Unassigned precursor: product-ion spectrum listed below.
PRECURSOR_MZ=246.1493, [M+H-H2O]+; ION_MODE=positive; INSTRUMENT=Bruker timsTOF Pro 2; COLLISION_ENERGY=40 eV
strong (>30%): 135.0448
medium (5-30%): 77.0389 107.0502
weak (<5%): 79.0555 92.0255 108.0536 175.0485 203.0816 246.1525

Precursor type [M+H-H2O]+; M(neutral) = 246.1493 + 17.0033 = 263.1526 Da.
For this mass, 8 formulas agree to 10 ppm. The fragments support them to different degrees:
C8H21N7OS -0.9 ppm, 91%
C15H21NO3 +1.7 ppm, 94%
C9H22N5O2P +5.6 ppm, 91%
C8H18FN7O2 +7.6 ppm, 91%
Selected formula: C15H21NO3 (error +1.7 ppm, RDBE 6).
Main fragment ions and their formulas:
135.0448 C8H7O2+, loss of C7H13N; methylenedioxybenzyl or methoxybenzoyl
107.0502 C7H7O+, loss of C8H13NO
92.0255 C6H4O+, loss of C9H16NO
79.0555 C6H7+, loss of C9H13NO2
77.0389 C6H5+, loss of C9H15NO2; phenyl
Candidate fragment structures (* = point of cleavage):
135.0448 *C(=O)c1ccc(OC)cc1
107.0502 *c1ccc(OC)cc1
92.0255 *Oc1ccc(*)cc1
79.0555 *c1ccc(*)cc1
Final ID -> O(C)c1ccc(C(=O)N2CCCCC2C(C)O)cc1 | C15H21NO3
